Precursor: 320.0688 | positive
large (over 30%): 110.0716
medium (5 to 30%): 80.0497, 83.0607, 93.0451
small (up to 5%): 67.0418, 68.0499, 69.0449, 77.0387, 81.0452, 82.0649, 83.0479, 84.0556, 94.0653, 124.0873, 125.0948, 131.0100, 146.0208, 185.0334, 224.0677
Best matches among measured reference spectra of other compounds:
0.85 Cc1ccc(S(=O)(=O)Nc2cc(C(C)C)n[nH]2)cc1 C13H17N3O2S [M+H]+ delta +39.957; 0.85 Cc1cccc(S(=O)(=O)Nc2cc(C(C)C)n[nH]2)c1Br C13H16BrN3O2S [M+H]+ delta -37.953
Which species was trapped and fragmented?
[M+H]+
Candidate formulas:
C15H6FN7O (-0.8 ppm), C13H16F2NO2PS (+2.4 ppm), C12H12F3N3O2S (+4.0 ppm); 74 CHNOPSFCl formulas within 10 ppm
Composition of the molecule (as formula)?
C12H12F3N3O2S
Deduce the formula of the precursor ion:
C12H13F3N3O2S+
Key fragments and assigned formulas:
110.0716 C5H8N3+; 93.0451 C5H5N2+; 80.0497 C5H6N+
Deduced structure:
N(c1cc(C(C)C)n[nH]1)S(=O)(=O)c1cc(F)c(F)c(F)c1
Instrument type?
Bruker timsTOF Pro 2
CE:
60 eV
Collision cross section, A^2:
170.1
